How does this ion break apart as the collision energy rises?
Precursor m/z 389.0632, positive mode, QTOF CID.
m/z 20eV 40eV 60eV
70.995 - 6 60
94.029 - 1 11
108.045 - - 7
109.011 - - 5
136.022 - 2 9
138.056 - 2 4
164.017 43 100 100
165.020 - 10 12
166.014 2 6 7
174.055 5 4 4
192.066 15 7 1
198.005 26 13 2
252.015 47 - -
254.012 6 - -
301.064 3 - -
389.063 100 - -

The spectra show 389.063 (C18H17N2O4S2+) as the strongest signal at low energy, with 164.017 (C8H6NOS+) taking its place at high energy.
Q: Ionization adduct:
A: [M+H]+
Q: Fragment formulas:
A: 252.015 C11H10NO2S2+; 198.005 C8H8NOS2+; 192.066 C10H10NO3+; 164.017 C8H6NOS+; 94.029 C5H4NO+; 70.995 C3H3S+
Q: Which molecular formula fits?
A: C18H16N2O4S2
Q: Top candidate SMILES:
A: O=C(CCSCc1csc(-c2ccco2)n1)Nc1ccc2c(c1)OCO2
